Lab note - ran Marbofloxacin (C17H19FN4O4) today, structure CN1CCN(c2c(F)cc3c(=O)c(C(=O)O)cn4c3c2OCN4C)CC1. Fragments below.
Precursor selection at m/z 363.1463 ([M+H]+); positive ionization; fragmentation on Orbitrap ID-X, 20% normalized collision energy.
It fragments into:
{"ms2": {"70.0650": [0.05, "C4H8N+"], "72.0806": [1.00, "C4H10N+"], "276.1149": [0.05, "C14H15FN3O2+"], "320.1048": [0.22, "C15H15FN3O4+"], "363.1470": [0.20, "C17H20FN4O4+"]}}
